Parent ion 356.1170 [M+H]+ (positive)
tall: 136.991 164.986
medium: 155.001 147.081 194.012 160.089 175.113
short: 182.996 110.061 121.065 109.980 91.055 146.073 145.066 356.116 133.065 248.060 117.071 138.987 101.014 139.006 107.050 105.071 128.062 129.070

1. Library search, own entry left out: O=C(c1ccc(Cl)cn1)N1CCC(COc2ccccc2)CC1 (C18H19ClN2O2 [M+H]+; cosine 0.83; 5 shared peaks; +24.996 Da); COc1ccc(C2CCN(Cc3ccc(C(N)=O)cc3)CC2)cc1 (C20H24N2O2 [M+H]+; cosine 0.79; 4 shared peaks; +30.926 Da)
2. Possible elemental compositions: C17H23ClNO3P (-1.9 ppm), C19H18ClN3O2 (+2.7 ppm), C11H19ClF5N3O2 (+3.2 ppm), C13H23Cl2N3O4 (+8.9 ppm); 85 CHNOPSFCl formulas within 10 ppm
3. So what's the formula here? C19H18ClN3O2
4. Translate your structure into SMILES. COc1cccc(C2CCN(C(=O)c3ncc(C#N)cc3Cl)CC2)c1
5. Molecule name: 5-chloro-6-[4-(3-methoxyphenyl)piperidine-1-carbonyl]pyridine-3-carbonitrile
6. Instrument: Bruker timsTOF Pro 2
7. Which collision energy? 40 eV
8. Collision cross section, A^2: 189.2
